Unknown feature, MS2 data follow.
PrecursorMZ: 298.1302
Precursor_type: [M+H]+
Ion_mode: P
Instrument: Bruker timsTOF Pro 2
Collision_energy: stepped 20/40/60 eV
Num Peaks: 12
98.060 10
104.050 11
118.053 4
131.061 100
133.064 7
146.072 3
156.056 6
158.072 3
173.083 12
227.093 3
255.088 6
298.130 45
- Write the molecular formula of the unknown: C15H15N5O2
- Connectivity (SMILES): CN1CC(c2nc(Cc3c[nH]c4ncccc34)no2)CC1=O
